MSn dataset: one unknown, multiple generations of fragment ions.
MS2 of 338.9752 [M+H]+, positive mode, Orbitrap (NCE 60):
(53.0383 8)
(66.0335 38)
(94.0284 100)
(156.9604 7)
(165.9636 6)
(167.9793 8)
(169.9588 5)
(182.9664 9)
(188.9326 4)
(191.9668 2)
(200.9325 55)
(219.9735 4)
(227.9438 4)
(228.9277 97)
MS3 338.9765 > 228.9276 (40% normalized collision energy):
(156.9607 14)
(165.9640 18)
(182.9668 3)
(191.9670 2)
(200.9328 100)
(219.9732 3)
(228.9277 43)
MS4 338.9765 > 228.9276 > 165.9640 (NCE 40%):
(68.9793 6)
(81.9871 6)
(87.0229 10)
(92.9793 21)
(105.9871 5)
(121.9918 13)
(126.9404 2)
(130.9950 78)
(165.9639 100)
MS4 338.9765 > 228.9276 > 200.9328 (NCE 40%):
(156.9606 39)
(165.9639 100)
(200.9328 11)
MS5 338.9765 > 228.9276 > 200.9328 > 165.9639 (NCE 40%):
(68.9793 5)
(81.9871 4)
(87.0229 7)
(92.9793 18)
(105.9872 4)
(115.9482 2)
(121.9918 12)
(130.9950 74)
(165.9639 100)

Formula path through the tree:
C14H9Cl2N2O2S+ -(C5H6N2O)-> C9H3Cl2OS+ -(CClO)-> C8H3ClS+
C14H9Cl2N2O2S+ -(C5H6N2O)-> C9H3Cl2OS+ -(CO)-> C8H3Cl2S+ -(Cl)-> C8H3ClS+
Assigned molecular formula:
C14H8Cl2N2O2S
Name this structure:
3,4-dichloro-N'-(3-furylmethylene)-1-benzothiophene-2-carbohydrazide
Write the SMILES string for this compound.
Clc1c(C(=O)NN=Cc2ccoc2)sc2cccc(Cl)c12
